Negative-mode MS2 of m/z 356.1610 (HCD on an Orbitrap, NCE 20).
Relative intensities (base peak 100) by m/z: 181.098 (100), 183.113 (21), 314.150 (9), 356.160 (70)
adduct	[M-H]-
formula	C19H23N3O4
neutral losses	C2H2O (ketene) to 314.150
rdbe	10
name	Protubonine A
smiles	CC(=O)N1c2ccccc2C2(O)CC3C(=O)NC(CC(C)C)C(=O)N3C12
